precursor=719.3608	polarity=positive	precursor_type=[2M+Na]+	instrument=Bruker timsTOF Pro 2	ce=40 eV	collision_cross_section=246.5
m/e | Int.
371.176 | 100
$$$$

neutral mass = 348.1861
formula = C16H26F2N2O4
precursor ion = C32H52F4N4NaO8+
